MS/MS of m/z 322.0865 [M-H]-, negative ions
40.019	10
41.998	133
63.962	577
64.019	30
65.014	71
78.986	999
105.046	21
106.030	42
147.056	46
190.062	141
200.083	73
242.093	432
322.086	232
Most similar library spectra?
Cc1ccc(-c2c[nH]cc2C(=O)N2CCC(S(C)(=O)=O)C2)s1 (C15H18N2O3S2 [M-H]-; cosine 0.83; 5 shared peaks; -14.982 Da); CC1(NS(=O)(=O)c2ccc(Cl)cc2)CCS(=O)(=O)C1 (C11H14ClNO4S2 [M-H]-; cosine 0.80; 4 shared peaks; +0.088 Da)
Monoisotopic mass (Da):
323.0940
What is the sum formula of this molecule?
C14H17N3O4S
Give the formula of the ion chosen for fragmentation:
C14H16N3O4S-
Exercise: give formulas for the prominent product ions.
242.093 C13H12N3O2-; 190.062 C9H8N3O2-; 78.986 CH3O2S-; 63.962 O2S-; 41.998 CNO-
Enter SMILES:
Cc1ccc(-c2cc(C(=O)N3CCC(S(C)(=O)=O)C3)n[nH]2)o1
MS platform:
Orbitrap ID-X, MSn scans merged into one pseudo-MS2
Collision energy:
merged NCE 20/30/40/60
